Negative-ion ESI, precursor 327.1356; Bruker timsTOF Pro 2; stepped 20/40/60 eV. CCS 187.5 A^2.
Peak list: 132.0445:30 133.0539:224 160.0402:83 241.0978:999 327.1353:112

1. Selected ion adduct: [M-H]-
2. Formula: C18H20N2O4
3. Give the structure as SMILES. COC(=O)C1CN(C(=O)c2cccn2C)CC1c1ccc(O)cc1
4. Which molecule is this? rac-methyl (3R,4S)-4-(4-hydroxyphenyl)-1-(1-methyl-1H-pyrrole-2-carbonyl)pyrrolidine-3-carboxylate
